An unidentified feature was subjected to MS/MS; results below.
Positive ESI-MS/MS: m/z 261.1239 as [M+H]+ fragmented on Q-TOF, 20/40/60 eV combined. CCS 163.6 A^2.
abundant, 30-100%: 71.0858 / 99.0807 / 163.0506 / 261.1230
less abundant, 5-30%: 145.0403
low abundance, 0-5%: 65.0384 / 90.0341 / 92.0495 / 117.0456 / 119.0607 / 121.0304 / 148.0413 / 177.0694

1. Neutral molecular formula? C14H16N2O3
2. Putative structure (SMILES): c1ccc(-c2noc(CC(C)(C)C)n2)cc1C(=O)O
3. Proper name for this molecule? 3-[5-(2,2-dimethylpropyl)-1,2,4-oxadiazol-3-yl]benzoic acid
